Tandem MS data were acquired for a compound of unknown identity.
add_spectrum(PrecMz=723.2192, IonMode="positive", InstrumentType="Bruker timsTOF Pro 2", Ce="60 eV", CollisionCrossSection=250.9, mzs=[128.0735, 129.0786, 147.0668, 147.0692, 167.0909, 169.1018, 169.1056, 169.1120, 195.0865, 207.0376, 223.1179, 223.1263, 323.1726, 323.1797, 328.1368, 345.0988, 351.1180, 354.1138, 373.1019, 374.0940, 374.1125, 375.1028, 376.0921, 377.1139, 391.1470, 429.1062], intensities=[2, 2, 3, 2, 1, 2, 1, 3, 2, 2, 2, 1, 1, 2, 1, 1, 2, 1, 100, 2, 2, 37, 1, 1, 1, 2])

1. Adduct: [2M+Na]+
2. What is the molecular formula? C16H19ClN4O3
3. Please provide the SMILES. COC1CN(C(=O)CCOc2ccccc2Cl)CC1c1c[nH]nn1
